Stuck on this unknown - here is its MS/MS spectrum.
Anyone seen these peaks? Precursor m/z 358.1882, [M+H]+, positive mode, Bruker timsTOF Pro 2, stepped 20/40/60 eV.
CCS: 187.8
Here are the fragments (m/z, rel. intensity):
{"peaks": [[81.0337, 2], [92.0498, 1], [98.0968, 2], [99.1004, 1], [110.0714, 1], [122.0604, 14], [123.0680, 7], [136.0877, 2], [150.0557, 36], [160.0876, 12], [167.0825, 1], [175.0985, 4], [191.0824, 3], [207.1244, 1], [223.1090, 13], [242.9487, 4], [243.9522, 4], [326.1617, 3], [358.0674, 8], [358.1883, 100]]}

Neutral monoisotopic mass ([M+H]+): 358.1882 - 1.0073 = 357.1809 Da
Entry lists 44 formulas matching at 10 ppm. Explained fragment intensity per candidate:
C15H24FN5O4 -0.9 ppm, 92%
C16H28N3O4P -2.3 ppm, 92%
C18H23N5O3 +2.3 ppm, 92%
C13H24ClN9O +4.7 ppm, 92%
Rather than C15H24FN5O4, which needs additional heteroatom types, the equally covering C18H23N5O3 is selected (+2.3 ppm, RDBE 10).
With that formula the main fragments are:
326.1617 C17H20N5O2+, loss of methanol (CH4O)
223.1090 C11H15N2O3+, loss of C7H9N3
191.0824 C10H11N2O2+, loss of C8H13N3O
175.0985 C9H11N4+, loss of C9H13NO3
160.0876 C9H10N3+, loss of C9H14N2O3
150.0557 C8H8NO2+, loss of C10H16N4O
122.0604 C7H8NO+, loss of C11H16N4O2
Product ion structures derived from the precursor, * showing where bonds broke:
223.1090 *C(CN(*)C(=O)c1cc(C)nc(OC)c1)OC
175.0985 *C1CC(c2nc(C3CC3)n[nH]2)N(*)C1
150.0557 *C(=O)c1cc(C)nc(OC)c1
122.0604 *c1cc(C)nc(OC)c1
Match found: C18H23N5O3 / COc1cc(C(=O)N2CC(OC)CC2c2nc(C3CC3)n[nH]2)cc(C)n1
